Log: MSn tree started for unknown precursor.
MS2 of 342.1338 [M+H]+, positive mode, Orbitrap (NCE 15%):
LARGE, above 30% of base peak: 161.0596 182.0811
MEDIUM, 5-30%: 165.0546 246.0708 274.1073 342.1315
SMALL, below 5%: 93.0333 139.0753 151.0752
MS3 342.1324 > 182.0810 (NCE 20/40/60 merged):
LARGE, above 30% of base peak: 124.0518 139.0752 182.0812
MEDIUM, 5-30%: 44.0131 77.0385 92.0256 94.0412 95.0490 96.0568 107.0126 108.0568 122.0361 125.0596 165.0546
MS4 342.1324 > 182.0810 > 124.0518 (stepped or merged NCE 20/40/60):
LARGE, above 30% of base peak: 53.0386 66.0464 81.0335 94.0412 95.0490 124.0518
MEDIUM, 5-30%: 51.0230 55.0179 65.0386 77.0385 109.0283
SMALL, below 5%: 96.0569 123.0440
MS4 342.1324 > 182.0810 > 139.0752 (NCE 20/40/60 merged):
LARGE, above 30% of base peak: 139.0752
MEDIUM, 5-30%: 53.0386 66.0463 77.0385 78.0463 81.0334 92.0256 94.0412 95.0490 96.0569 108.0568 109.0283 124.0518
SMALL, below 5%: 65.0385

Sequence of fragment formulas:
C19H20NO5+ -(C10H8O2)-> C9H12NO3+ -(C2H4NO)-> C7H8O2+
C19H20NO5+ -(C10H8O2)-> C9H12NO3+ -(CHNO)-> C8H11O2+
Question: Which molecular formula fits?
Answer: C19H19NO5
Question: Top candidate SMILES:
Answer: COc1cc(OC)cc(C(=O)NCC(c2ccco2)c2ccco2)c1
